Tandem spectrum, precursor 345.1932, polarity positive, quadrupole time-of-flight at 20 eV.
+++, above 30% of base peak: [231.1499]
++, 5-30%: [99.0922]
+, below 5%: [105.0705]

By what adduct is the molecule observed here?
[M+H]+
Formula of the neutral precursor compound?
C18H24N4O3
Main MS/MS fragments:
231.1499 C14H19N2O+, 99.0922 C5H11N2+
Putative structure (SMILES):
COCc1noc(CN2CCN(C(=O)C(C)c3ccccc3)CC2)n1
